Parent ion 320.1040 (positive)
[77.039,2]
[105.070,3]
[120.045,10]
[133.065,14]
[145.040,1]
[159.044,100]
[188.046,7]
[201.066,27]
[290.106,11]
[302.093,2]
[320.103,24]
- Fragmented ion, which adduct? [M+H]+
- Empirical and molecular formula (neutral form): C18H13N3O3
- Class-specific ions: 77.039 = phenyl
- Structure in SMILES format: Cc1c(C(=O)Nc2nonc2-c2ccccc2)oc2ccccc12
- Instrument: Bruker timsTOF Pro 2
- CE: 20 eV
- Collision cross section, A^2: 171.9
